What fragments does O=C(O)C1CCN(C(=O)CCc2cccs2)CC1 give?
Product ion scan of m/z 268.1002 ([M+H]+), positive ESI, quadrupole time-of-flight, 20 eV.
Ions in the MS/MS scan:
m/z  intensidade
130.0870  100
268.1007  69
112.0765  19
97.0115  15
84.0819  3
CCS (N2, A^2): 159.0
